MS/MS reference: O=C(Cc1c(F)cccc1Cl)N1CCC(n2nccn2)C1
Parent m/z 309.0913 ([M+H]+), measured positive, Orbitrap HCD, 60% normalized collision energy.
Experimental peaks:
Dominant [over 30%]: 143.0054 [C7H5ClF+],70.0648 [C4H8N+]
Intermediate [5 to 30%]: 139.0974 [C6H11N4+]
